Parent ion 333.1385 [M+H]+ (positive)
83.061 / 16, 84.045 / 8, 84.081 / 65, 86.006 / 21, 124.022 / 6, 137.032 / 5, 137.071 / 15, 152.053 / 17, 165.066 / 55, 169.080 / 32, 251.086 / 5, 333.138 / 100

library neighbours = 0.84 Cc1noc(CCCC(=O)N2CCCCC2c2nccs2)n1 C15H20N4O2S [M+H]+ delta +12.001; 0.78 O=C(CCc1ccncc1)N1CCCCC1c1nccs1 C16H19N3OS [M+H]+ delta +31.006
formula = C16H20N4O2S
fragments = 169.080 C8H13N2S+, 165.066 C8H9N2O2+, 152.053 C8H10NS+, 86.006 C3H4NS+, 84.081 C5H10N+
diagnostic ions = 84.081 = tetrahydropyridinium (piperidine type)
smiles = O=C(CCc1nc(C2CC2)no1)N1CCCCC1c1nccs1
instrument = Bruker timsTOF Pro 2
collision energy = stepped 20/40/60 eV
ccs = 171.8
